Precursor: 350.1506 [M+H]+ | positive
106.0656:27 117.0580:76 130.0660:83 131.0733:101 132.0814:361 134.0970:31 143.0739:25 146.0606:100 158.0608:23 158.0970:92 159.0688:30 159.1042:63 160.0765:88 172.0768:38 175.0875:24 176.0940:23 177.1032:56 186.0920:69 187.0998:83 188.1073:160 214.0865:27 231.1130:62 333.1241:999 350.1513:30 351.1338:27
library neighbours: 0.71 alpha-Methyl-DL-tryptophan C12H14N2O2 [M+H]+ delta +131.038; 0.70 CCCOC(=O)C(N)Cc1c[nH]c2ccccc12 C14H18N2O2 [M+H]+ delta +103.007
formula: C20H19N3O3
precursor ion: C20H20N3O3+
fragments: 333.1241 C20H17N2O3+; 188.1073 C12H14NO+; 146.0606 C9H8NO+; 132.0814 C9H10N+; 131.0733 C9H9N+
smiles: CC(Oc1ccccc1C#N)C(=O)N1CCCc2c(C(N)=O)cccc21
name: 1-[2-(2-cyanophenoxy)propanoyl]-1,2,3,4-tetrahydroquinoline-5-carboxamide
instrument: Bruker timsTOF Pro 2
collision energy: stepped 20/40/60 eV
ccs: 177.1
